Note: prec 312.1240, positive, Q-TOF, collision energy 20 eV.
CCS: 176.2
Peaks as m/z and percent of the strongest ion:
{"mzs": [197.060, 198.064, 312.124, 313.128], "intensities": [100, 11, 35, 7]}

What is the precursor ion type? [M+H]+
Anyone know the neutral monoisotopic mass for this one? 311.1158
Formula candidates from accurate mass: C11H14F5N5 (-0.7 ppm), C18H17NO4 (+3.1 ppm), C8H16ClF2N9 (-5.8 ppm); 39 CHNOPSFCl formulas within 10 ppm
Which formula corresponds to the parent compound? C18H17NO4
Assign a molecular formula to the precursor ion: C18H18NO4+
The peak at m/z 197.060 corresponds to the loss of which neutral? C5H9NO2
Best-matching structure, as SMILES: O=C(O)C1CCN(C(=O)c2cccc(Oc3ccccc3)c2)C1
Identity: 1-(3-phenoxybenzoyl)pyrrolidine-3-carboxylic acid
